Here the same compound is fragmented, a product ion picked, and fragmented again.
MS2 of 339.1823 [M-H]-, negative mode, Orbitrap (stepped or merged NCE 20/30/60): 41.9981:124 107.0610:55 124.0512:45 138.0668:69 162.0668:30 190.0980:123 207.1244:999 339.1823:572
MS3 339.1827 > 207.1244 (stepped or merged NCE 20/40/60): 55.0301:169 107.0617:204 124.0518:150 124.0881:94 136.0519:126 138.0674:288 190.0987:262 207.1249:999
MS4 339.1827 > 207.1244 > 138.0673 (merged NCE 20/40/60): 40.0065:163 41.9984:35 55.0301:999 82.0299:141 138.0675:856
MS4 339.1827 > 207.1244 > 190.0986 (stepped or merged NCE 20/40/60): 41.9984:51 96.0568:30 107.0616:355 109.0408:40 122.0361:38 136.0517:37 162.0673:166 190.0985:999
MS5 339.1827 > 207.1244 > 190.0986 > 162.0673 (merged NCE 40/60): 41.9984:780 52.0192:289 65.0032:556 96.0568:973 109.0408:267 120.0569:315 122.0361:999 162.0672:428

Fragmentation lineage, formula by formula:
C19H23N4O2- -(C9H8O)-> C10H15N4O- -(C4H7N)-> C6H8N3O-
C19H23N4O2- -(C9H8O)-> C10H15N4O- -(H3N)-> C10H12N3O- -(C2H4)-> C8H8N3O-
Question: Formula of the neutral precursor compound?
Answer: C19H24N4O2
Question: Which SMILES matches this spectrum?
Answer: Cc1ccc(CC(=O)NC2CCCN(c3nc(C)cc(=O)[nH]3)C2)cc1
